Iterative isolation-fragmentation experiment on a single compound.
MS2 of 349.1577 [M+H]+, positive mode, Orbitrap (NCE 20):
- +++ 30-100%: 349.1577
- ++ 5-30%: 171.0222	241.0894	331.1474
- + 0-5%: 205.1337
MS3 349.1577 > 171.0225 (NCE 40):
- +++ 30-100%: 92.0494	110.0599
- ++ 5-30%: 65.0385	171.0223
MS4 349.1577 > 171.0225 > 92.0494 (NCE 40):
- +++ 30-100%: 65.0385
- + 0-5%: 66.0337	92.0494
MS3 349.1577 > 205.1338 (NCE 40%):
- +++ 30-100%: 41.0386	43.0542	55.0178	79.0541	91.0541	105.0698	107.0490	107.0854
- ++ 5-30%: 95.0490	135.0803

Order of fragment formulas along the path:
C18H25N2O3S+ -(C12H18O)-> C6H7N2O2S+ -(HNO2S)-> C6H6N+
Q: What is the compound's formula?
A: C18H24N2O3S
Q: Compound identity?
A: 3-isopropyl-4-propoxy-N-(2-pyridinylmethyl)benzenesulfonamide
Q: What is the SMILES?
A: CCCOc1ccc(S(=O)(=O)NCc2ccccn2)cc1C(C)C
